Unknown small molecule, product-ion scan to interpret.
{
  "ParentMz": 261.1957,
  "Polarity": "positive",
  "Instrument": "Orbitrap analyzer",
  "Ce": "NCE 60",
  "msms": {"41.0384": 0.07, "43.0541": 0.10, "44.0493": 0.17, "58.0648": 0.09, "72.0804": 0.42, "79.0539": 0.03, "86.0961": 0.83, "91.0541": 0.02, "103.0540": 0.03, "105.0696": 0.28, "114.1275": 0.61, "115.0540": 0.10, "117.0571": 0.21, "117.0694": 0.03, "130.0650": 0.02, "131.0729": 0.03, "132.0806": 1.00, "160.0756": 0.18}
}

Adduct [M+H]+ -> M = 261.1957 - 1.0073 = 260.1884 Da
2 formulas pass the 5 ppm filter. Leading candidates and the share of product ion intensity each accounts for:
C16H24N2O -1.7 ppm, 100%
C9H21FN8 +4.2 ppm, 61%
Under C16H24N2O, m/z 160.0756 reads as C10H10NO+; under C9H21FN8 it has no valid formula.
Result: C16H24N2O explains the most MS/MS signal at -1.7 ppm, RDBE 6.
Fragment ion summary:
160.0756 C10H10NO+, loss of C6H15N
132.0806 C9H10N+, loss of C7H15NO
117.0571 C8H7N+, loss of C8H18NO
115.0540 C9H7+, loss of C7H18N2O
114.1275 C7H16N+, loss of C9H9NO
105.0696 C8H9+, loss of C8H16N2O
86.0961 C5H12N+, loss of C11H13NO
72.0804 C4H10N+, loss of C12H15NO
43.0541 C3H7+, loss of C13H18N2O
Fragmentation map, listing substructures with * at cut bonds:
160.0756 *CCc1cccc2c1CC(=O)N2
114.1275 *CN(CCC)CCC
Likely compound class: Indoles and derivatives / Indolines
Pretty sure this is ropinirole, C16H24N2O, SMILES CCCN(CCC)CCc1cccc2c1CC(=O)N2.
